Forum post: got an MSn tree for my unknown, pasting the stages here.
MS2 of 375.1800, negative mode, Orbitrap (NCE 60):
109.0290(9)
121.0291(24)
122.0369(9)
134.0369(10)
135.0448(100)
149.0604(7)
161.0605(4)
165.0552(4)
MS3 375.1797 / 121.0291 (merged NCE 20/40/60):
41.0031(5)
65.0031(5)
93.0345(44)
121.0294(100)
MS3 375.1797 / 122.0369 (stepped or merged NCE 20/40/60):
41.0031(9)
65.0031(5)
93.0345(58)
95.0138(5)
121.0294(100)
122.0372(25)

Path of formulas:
C21H27O6-, minus C14H22O4 gives C7H5O2-
C21H27O6-, minus C14H21O4 gives C7H6O2-
Adduct: [M-H]-
Formula: C21H28O6
Class: Linear diarylheptanoids
Smiles: COc1cc(CCC(O)CC(O)CCc2ccc(O)c(OC)c2)ccc1O
Name: 1,7-bis(4-hydroxy-3-methoxyphenyl)heptane-3,5-diol
Main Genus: Zingiber
